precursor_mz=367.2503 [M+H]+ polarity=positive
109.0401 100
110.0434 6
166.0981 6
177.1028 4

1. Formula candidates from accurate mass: C22H30N4O (+2.9 ppm), C16H32F2N4O3 (-3.3 ppm), C17H36FN2O3P (-4.7 ppm), C19H34N4OS (-6.3 ppm), C15H35N4O4P (+9.4 ppm); 26 CHNOPSFCl formulas within 10 ppm
2. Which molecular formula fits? C22H30N4O
3. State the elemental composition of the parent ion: C22H31N4O+
4. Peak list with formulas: 177.1028 C10H13N2O+, 166.0981 C8H12N3O+, 109.0401 C5H5N2O+
5. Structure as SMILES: C1CCC(n2ncc(C(=O)NCC(C)N3CCc4ccccc4C3)c2C)C1
6. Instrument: Bruker timsTOF Pro 2
7. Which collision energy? 60 eV
8. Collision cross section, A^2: 198.2
